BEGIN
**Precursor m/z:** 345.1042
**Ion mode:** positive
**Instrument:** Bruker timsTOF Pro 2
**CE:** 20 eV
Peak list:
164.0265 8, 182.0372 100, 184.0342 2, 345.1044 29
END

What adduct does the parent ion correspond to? [M+H]+
Formulas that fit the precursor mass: C11H19F6O3P (-2.0 ppm), C15H21ClN2O3S (+2.3 ppm), C14H18FN2O5P (+9.3 ppm); 95 CHNOPSFCl formulas within 10 ppm
What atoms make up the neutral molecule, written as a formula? C15H21ClN2O3S
Assign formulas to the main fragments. 182.0372 C9H9ClNO+, 164.0265 C9H7ClN+
Any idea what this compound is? 4-[5-chloro-2-(ethylamino)benzoyl]-7-methyl-1lambda6,4-thiazepane-1,1-dione
Output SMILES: CCNc1ccc(Cl)cc1C(=O)N1CCC(C)S(=O)(=O)CC1
